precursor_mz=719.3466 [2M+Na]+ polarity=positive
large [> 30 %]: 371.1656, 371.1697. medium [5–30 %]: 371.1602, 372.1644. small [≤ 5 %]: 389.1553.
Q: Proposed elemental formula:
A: C15H23F3N4O2
Q: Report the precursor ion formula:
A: C30H46F6N8NaO4+
Q: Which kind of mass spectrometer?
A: Bruker timsTOF Pro 2
Q: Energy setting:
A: 20 eV
Q: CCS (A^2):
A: 267.4
